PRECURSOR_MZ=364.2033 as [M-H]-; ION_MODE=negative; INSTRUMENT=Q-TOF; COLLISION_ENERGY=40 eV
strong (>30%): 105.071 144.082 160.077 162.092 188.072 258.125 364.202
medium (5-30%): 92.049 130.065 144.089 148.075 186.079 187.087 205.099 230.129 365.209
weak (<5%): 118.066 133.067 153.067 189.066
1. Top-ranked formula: C22H27N3O2
2. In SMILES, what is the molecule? Cc1cc(C)cc(C(=O)NCC(=O)NCC2CCN(c3ccccc3)C2)c1
3. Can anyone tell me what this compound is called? 2-[(3,5-dimethylphenyl)formamido]-N-[(1-phenylpyrrolidin-3-yl)methyl]acetamide
